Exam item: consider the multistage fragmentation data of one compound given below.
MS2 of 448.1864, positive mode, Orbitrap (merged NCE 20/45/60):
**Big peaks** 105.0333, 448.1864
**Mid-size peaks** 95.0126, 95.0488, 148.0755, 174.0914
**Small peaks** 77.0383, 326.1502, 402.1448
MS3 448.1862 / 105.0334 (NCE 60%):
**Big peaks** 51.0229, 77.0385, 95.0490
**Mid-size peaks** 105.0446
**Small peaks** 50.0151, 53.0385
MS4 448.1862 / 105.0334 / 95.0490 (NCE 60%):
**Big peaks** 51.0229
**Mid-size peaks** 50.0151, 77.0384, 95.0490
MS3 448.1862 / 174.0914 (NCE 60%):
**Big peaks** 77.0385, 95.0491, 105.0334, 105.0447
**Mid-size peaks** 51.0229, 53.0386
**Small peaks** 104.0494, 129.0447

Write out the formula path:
C25H26N3O5+, minus C18H21N3O4 gives C7H5O+
C25H26N3O5+, minus C14H14N2O4 gives C11H12NO+
Q: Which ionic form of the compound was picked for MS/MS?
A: [M+H]+
Q: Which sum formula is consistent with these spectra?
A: C25H25N3O5
Q: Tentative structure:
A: CCOC(=O)c1ccc(N2CCN(C(=O)c3ccccc3)CC2)c(NC(=O)c2ccco2)c1
